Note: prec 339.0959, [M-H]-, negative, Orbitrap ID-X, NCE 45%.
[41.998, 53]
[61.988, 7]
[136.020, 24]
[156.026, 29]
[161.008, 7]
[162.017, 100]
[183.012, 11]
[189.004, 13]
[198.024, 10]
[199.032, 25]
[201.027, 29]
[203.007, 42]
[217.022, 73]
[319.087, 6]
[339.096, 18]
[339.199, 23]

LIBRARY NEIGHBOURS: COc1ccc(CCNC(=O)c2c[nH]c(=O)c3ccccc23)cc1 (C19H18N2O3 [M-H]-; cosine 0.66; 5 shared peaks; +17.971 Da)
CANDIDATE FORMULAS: C12H14F2N8S (+0.5 ppm), C16H15F3N2O3 (-0.9 ppm), C12H19F6O2P (+1.4 ppm); 45 CHNOPSFCl formulas within 5 ppm
FORMULA: C16H15F3N2O3
PRECURSOR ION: C16H14F3N2O3-
SMILES: CC(O)(CNC(=O)c1c[nH]c(=O)c(C(F)(F)F)c1)c1ccccc1
